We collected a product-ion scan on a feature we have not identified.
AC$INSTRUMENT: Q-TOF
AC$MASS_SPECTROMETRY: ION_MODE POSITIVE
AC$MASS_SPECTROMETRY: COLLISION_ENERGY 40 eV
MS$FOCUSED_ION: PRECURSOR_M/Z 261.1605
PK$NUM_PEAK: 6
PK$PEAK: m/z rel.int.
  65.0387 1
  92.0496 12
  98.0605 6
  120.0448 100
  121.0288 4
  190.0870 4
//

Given [M+H]+, one obtains M = 261.1605 - 1.0073 = 260.1532 Da.
Even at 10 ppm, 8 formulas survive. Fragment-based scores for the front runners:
C8H20N8S +0.2 ppm, 21%
C15H20N2O2 +2.9 ppm, 100%
C10H21ClN6 +6.2 ppm, 90%
Formula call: C15H20N2O2 | +2.9 ppm | RDBE 7
Fragment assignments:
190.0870 C11H12NO2+, loss of pyrrolidine (C4H9N)
120.0448 C7H6NO+, loss of C8H15NO
98.0605 C5H8NO+, loss of C10H13NO
92.0496 C6H6N+, loss of C9H15NO2
Top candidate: N-[4-(pyrrolidine-1-carbonyl)phenyl]butanamide, C15H20N2O2, SMILES CCCC(=O)Nc1ccc(C(=O)N2CCCC2)cc1
